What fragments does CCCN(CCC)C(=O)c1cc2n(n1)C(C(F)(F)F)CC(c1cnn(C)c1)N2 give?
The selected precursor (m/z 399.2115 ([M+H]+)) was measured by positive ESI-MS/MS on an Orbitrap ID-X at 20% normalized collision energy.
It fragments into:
{"mz_values": [189.063, 316.102, 399.211], "intensity_values": [5, 52, 100], "annotation": ["C8H8F3N2+", "", "C18H26F3N6O+"]}
